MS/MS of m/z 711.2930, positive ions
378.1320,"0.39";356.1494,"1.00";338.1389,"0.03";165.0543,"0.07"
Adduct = [2M+H]+
Formula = C20H21NO5
Fragments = 356.1494 C20H22NO5+, 165.0543 C9H9O3+
Smiles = COc1ccc(CNC(=O)CC2OCCc3ccccc32)cc1C(=O)O
Instrument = Bruker timsTOF Pro 2
Collision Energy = 20 eV
Ccs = 250.7
